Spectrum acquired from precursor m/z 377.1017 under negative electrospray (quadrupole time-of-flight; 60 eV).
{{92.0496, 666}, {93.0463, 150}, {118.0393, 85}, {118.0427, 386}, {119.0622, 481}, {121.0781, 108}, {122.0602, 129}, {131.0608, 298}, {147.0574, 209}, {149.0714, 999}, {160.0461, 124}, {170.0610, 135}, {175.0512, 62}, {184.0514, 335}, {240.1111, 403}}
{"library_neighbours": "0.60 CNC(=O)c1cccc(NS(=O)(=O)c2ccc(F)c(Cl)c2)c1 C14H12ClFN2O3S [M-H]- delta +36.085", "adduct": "[M+Cl]-", "neutral_mass": "342.1328", "candidate_formulas": "C13H22F3N2O3P (+0.8 ppm), C17H18N4O4 (-1.5 ppm), C13H26O8S (-7.4 ppm), C12H24FN2O6P (-9.7 ppm); 65 CHNOPSFCl formulas within 10 ppm", "formula": "C17H18N4O4", "fragments": "149.0714 C8H9N2O-; 119.0622 C7H7N2-; 92.0496 C6H6N-", "smiles": "O=C(O)CNC(=O)c1ccc(NC(=O)c2cnn3c2CCCC3)cc1"}
